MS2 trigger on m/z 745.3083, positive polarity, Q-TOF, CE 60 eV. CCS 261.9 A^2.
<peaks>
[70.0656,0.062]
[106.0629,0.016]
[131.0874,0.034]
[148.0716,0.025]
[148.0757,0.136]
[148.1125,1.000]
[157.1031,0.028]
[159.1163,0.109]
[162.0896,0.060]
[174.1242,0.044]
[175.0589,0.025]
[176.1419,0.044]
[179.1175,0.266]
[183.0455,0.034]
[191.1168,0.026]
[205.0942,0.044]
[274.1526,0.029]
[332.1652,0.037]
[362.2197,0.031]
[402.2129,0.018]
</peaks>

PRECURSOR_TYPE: [2M+H]+. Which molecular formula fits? C20H24N2O3S. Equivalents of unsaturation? 10. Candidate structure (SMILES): CC(NC(=O)NCC1(c2ccccc2)CC1)c1ccc(S(C)(=O)=O)cc1.
